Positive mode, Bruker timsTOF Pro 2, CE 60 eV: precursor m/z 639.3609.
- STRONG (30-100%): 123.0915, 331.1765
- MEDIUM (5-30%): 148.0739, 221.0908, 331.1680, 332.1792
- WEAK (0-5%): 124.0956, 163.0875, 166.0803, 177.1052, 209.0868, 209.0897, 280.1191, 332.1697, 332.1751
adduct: [2M+Na]+
formula: C15H24N4O3
fragments: 221.0908 C9H14N2NaO3+; 209.0897 C8H14N2NaO3+; 148.0739 C7H11NNaO+; 123.0915 C7H11N2+
rdbe: 6
name: 1-{[(3-ethyl-1-methyl-1H-pyrazol-4-yl)methyl]carbamoyl}-5-methylpiperidine-3-carboxylic acid
smiles: CCc1nn(C)cc1CNC(=O)N1CC(C)CC(C(=O)O)C1
